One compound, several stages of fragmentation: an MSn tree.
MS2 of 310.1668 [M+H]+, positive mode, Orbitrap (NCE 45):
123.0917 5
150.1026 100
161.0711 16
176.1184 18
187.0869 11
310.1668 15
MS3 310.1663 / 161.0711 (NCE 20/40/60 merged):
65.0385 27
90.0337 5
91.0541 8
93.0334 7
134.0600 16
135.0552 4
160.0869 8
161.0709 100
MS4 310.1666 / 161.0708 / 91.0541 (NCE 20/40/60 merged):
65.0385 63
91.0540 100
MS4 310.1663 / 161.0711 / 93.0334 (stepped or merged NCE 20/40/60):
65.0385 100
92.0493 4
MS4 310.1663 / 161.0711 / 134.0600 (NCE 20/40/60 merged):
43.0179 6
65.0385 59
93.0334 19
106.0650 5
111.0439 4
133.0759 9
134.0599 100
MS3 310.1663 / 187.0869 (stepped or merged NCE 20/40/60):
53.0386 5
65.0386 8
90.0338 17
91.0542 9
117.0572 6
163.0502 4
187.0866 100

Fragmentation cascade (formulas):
C17H20N5O+, minus C8H11N3 gives C9H9N2O+, minus CHN gives C8H8NO+
C17H20N5O+, minus C6H9N3 gives C11H11N2O+
What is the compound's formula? C17H19N5O. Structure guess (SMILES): Cc1ncnc(N2CCN(c3nc4ccccc4o3)CC2)c1C.
